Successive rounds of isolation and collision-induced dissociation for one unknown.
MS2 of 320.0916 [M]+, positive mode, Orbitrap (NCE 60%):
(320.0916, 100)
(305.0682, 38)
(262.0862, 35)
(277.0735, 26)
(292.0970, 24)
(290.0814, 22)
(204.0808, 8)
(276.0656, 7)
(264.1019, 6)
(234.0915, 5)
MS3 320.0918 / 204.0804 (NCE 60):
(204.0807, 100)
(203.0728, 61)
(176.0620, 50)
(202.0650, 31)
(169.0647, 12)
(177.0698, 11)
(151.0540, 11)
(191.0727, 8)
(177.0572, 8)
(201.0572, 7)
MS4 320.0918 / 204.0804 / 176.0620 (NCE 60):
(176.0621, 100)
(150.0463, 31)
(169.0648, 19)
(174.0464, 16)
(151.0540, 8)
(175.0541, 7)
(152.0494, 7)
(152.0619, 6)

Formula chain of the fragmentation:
C19H14NO4+, minus C4H4O4 gives C15H10N+, minus CH2N gives C14H8+
1. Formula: C19H14NO4+
2. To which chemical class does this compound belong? Protoberberine alkaloids and derivatives
3. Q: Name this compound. Pseudocoptisine
4. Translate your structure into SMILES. c1c2c(cc3cc4[n+](cc13)CCc1cc3c(cc1-4)OCO3)OCO2
5. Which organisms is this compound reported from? Thalictrum przewalskii
